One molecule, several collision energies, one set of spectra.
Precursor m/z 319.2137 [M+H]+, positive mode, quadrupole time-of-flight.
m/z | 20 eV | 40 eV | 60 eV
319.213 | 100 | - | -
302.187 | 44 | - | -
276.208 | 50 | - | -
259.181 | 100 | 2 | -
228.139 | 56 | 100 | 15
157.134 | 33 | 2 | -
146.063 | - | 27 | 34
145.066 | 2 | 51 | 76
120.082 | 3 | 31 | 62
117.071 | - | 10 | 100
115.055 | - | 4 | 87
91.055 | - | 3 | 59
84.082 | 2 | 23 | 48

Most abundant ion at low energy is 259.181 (C16H23N2O+); at high energy it is 117.071 (C9H9+).
FRAGMENTS: 302.187 C17H24N3O2+; 276.208 C16H26N3O+; 259.181 C16H23N2O+; 228.139 C15H18NO+; 157.134 C8H17N2O+; 145.066 C10H9O+; 120.082 C8H10N+; 117.071 C9H9+
FORMULA: C17H26N4O2
SMILES: C(CC(=O)N1CCCC1CNC)(NC(N)=O)c1cccc(C)c1
